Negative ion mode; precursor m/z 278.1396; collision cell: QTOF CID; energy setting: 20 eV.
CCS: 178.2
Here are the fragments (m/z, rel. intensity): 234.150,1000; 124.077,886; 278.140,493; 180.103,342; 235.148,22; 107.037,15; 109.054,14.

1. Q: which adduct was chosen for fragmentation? [M-H]-
2. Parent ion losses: CO2 (carbon dioxide) to 234.150
3. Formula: C15H21NO4
4. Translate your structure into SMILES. Cc1oc(CN(C)C(=O)CC2CCCC2)cc1C(=O)O
